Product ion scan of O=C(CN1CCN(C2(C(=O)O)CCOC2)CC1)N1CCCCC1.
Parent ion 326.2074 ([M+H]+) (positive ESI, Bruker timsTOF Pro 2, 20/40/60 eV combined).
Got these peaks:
WEAK: 167.1184 [C9H15N2O+], 70.0654 [C4H8N+] | MEDIUM: 97.0761 [C5H9N2+], 83.0603 [C4H7N2+], 280.2021 [C15H26N3O2+] | STRONG: 326.2080 [C16H28N3O4+], 98.0841 [C5H10N2+], 213.1240 [C10H17N2O3+]
Collision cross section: 181.3
